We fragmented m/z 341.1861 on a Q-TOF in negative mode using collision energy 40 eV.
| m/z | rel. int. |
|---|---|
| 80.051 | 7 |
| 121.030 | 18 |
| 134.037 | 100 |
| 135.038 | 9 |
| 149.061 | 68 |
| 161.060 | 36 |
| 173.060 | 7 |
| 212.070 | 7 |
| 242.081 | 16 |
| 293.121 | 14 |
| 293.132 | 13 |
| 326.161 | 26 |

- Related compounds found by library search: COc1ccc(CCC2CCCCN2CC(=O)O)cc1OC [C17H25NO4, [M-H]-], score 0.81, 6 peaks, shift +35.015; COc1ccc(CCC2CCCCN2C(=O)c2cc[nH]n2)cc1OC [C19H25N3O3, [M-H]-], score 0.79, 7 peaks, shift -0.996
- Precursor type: [M-H]-
- Enter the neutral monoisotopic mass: 342.1943
- Formulas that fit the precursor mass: C20H26N2O3 (-2.8 ppm), C13H31N2O6P (+4.1 ppm), C13H26N8OS (-4.8 ppm), C17H33ClF2S (-7.5 ppm), C11H22F4N8 (+8.8 ppm); 37 CHNOPSFCl formulas within 10 ppm
- Molecular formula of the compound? C20H26N2O3
- Give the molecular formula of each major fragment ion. 326.161 C19H22N2O3-; 293.132 C18H17N2O2-; 173.060 C11H9O2-; 161.060 C10H9O2-; 149.061 C9H9O2-; 134.037 C8H6O2-; 121.030 C7H5O2-; 80.051 C5H6N-
- Structural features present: amide, methoxy, benzene ring, piperidine
- Predicted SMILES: C1CCCN(C(=O)c2ccc[nH]2)C1CCc1ccc(OC)c(OC)c1
